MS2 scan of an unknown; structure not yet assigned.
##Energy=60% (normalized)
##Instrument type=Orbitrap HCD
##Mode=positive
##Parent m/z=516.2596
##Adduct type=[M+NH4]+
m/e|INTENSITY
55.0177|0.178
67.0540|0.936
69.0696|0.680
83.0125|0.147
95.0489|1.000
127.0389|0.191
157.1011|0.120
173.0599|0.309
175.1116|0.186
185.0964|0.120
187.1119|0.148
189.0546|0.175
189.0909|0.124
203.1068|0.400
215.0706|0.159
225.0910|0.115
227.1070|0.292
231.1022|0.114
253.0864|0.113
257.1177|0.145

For [M+NH4]+ the neutral molecule weighs 516.2596 - 18.0338 = 498.2258.
Candidate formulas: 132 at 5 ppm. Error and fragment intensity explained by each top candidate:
C23H31N8O3P +0.2 ppm, 100%
C28H34O8 +0.8 ppm, 100%
C29H38O3S2 -0.9 ppm, 100%
C22H27FN10O3 +1.2 ppm, 100%
Parsimony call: C28H34O8 (+0.8 ppm, RDBE 12) beats C29H38O3S2, which covers the fragments equally but needs more heteroatom kinds.
Assigned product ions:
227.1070 C15H15O2+, loss of C13H23NO6
203.1068 C13H15O2+, loss of C15H23NO6
173.0599 C11H9O2+, loss of C17H29NO6
127.0389 C6H7O3+, loss of C22H31NO5
95.0489 C6H7O+, loss of C22H31NO7
69.0696 C5H9+, loss of C23H29NO8; prenyl cation
67.0540 C5H7+, loss of C23H31NO8
Substructure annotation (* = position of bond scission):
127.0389 *C1(C)OC(=O)C(C)=C1O
95.0489 *C(=O)CCC=CC
69.0696 *CCC=CC
67.0540 *C=CC=CC
Natural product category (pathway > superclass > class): Polyketides > Aromatic polyketides > Sorbicilinoids
Top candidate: Dihydrotrichotetronine, C28H34O8, SMILES CC=CC=CC(O)=C1C(=O)C2(C)C(=O)C(C)(O)C1C(C1(C)OC(=O)C(C)=C1O)C2C(=O)CCC=CC
